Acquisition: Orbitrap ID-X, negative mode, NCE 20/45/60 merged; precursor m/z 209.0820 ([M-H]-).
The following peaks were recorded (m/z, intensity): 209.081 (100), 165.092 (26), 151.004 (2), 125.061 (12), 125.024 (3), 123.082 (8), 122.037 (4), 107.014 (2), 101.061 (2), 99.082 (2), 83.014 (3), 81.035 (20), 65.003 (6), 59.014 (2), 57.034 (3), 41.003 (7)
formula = C11H14O4
smiles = CC(C)CC(=O)c1c(O)cc(O)cc1O
name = phlorisovalerophenone
